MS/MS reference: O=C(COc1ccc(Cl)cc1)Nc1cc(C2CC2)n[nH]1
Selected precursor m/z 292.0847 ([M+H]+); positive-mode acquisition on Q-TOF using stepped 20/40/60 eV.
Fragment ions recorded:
Major [over 30%]: m/z 123.080, 292.085, 80.050, 164.083, 136.088
Moderate [5 to 30%]: m/z 96.056, 122.072, 165.090
CCS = 175.1
